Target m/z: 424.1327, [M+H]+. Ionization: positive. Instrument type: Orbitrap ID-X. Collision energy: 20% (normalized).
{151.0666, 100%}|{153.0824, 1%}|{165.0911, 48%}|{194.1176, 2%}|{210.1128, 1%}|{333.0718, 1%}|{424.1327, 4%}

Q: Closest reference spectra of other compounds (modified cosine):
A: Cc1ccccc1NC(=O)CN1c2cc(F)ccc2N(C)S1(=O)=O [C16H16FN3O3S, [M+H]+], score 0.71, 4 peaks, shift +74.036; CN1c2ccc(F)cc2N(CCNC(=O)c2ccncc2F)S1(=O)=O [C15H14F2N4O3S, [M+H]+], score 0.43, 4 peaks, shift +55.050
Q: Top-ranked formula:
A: C19H22FN3O5S
Q: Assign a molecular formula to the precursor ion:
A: C19H23FN3O5S+
Q: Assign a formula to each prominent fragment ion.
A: 165.0911 C10H13O2+, 151.0666 C8H8FN2+
Q: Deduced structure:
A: COc1ccc(CCNC(=O)CN2c3cc(F)ccc3N(C)S2(=O)=O)cc1OC
